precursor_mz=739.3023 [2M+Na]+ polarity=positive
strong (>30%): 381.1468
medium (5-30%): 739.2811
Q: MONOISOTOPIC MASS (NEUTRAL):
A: 358.1560
Q: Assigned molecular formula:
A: C19H23ClN4O
Q: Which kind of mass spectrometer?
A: Bruker timsTOF Pro 2
Q: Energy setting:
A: 20 eV
Q: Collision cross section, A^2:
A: 286.9
